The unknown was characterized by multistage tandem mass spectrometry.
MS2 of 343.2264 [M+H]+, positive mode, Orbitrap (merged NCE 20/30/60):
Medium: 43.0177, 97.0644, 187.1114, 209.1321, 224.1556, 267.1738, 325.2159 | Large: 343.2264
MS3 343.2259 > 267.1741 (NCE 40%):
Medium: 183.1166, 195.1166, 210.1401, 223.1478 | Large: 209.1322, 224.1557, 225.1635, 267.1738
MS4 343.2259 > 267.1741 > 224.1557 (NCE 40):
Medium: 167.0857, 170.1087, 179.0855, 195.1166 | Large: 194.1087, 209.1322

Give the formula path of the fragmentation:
C22H31O3+ -(C3H8O2)-> C19H23O+ -(C2H3O)-> C17H20+
FORMULA	C22H30O3
CLASS	Lipids and lipid-like molecules > Steroids and steroid derivatives > Pregnane steroids
NAME	megestrol
SMILES	C1=C(C)C2=CC(=O)CCC2(C)C2CCC3(C)C(CCC3(O)C(C)=O)C12
